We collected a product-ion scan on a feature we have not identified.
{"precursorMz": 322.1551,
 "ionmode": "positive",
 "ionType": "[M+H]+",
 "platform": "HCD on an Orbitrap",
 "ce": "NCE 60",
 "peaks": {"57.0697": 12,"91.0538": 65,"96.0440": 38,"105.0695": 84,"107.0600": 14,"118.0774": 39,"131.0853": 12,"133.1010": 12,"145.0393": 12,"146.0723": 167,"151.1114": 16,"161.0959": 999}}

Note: [M+H]+ assumed; M = 322.1551 - 1.0073 = 321.1478 Da.
Tolerance 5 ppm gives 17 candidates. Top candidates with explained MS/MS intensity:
C19H19N3O2 +0.3 ppm, 100%
C9H17F2N9O2 +1.5 ppm, 99%
C16H20FN3O3 -3.3 ppm, 100%
Parsimony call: C19H19N3O2 (+0.3 ppm, RDBE 12) beats C16H20FN3O3, which covers the fragments equally but needs more heteroatom kinds.
Annotated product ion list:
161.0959 C11H13O+, loss of C8H7N3O
118.0774 C9H10+, loss of C10H10N3O2
Our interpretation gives 4-TERT-BUTYL-N-[3-(PYRIDIN-2-YL)-1,2-OXAZOL-5-YL]BENZAMIDE (C19H19N3O2): CC(C)(C)c1ccc(C(=O)Nc2cc(-c3ccccn3)no2)cc1
